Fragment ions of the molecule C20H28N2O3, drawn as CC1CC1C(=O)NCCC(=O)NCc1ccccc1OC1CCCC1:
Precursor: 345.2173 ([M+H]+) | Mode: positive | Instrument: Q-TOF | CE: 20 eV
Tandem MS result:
<107.0496, 0.97>[C7H7O+]  <124.0765, 0.09>[C7H10NO+]  <154.0871, 0.73>[C8H12NO2+]  <171.1134, 0.12>[C8H15N2O2+]  <175.1125, 1.00>[C12H15O+]  <192.1390, 0.09>[C12H18NO+]  <277.1552, 0.29>[C15H21N2O3+]  <345.2184, 0.23>[C20H29N2O3+]
